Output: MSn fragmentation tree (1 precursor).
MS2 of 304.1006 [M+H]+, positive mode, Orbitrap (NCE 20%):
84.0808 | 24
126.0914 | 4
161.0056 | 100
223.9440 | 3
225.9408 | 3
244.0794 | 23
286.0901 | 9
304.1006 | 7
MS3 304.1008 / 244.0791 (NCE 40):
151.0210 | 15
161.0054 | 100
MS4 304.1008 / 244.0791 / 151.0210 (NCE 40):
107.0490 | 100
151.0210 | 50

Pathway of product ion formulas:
C16H18NO3S+, minus C2H4O2 gives C14H14NOS+
{"formula": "C16H17NO3S", "smiles": "O=C(O)CC1CCCCN1C(=O)c1cccc2ccsc12"}
